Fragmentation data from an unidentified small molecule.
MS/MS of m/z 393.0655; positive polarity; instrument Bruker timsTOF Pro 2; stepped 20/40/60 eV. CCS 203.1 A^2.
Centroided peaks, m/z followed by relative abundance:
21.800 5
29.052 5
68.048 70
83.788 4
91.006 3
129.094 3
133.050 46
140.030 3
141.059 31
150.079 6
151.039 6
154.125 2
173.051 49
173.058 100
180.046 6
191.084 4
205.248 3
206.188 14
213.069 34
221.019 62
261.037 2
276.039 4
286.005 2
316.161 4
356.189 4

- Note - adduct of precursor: [M+H]+
- Empirical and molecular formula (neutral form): C16H16ClF3N2O2S
- Proposed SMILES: CC(NCc1ccc(S(N)(=O)=O)c(Cl)c1)c1cccc(C(F)(F)F)c1
